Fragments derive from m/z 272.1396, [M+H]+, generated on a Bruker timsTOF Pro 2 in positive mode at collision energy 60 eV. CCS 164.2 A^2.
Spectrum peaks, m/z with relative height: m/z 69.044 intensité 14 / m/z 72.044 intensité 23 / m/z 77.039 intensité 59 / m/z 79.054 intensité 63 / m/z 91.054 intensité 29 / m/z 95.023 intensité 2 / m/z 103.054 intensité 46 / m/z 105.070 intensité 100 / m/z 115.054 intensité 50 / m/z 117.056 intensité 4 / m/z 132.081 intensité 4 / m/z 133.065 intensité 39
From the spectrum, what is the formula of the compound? C15H17N3O2. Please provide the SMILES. O=C(CCn1ccnc1)NC1c2ccccc2CC1O.
